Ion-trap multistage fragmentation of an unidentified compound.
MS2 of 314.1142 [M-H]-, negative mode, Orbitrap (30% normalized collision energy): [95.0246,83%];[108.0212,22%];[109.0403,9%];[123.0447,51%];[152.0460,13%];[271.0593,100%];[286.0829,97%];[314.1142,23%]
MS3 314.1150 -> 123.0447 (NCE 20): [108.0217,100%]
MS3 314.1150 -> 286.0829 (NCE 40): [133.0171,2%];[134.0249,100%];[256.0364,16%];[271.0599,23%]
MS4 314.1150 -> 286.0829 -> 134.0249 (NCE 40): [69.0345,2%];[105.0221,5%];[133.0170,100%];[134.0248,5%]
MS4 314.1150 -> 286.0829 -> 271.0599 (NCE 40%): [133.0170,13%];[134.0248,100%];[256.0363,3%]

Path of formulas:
C16H16N3O4- -(C9H9N3O2)-> C7H7O2-
C16H16N3O4- -(C2H4)-> C14H12N3O4- -(CH3)-> C13H9N3O4-
- What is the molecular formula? C16H17N3O4
- Tentative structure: COc1ccc2c(c1)C(NC(=O)c1cnc(OC)nc1)CCO2
